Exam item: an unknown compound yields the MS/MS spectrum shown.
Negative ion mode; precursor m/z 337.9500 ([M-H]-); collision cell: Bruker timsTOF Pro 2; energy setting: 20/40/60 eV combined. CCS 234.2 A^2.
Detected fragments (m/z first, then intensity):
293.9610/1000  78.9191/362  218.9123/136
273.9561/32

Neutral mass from [M-H]-: 337.9500 + 1.0073 = 338.9573 Da.
The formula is C10H11BrFNO4S (-1.0 ppm, RDBE 5).
Explained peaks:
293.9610 C9H10BrFNO2S-, loss of carbon dioxide (CO2)
218.9123 C6H4BrO2S-, loss of C4H6FNO2
78.9191 Br-, loss of C10H10FNO4S; bromide
Fragment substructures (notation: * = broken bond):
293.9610 *c1ccc(Br)cc1S(=O)(=O)NCCCF
218.9123 *c1ccc(Br)cc1S(*)(=O)=O
Pretty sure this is O=C(O)c1ccc(Br)cc1S(=O)(=O)NCCCF - formula checks out as C10H11BrFNO4S.
